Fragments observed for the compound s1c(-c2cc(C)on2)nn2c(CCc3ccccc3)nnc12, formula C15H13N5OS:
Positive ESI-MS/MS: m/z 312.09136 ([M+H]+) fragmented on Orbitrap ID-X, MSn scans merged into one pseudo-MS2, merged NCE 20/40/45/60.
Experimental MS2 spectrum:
[312.09132, 100] [C15H14N5OS+]  [221.03671, 43] [C8H7N5OS+]  [131.01461, 2]  [130.06499, 3]  [126.00064, 24]  [109.03945, 3]  [91.05401, 9] [C7H7+]  [83.99007, 39]  [65.03846, 4]  [57.98701, 4]  [44.97926, 3]  [43.01782, 16]
